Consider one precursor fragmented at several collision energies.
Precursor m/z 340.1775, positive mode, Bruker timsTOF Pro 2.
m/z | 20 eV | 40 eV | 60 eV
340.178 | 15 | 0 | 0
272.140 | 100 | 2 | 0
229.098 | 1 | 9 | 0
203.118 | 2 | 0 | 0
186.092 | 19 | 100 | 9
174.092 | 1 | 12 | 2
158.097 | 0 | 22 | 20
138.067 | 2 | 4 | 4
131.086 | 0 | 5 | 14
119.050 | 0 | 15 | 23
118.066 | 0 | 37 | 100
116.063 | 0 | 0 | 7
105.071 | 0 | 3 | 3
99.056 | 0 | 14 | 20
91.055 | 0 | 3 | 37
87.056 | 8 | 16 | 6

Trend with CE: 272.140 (C15H18N3O2+) dominant early, 118.066 (C8H8N+) dominant late.
adduct	[M+H]+
formula	C18H21N5O2
smiles	Cc1ccc(-c2nc(CCNC(=O)NCCn3ccnc3)co2)cc1
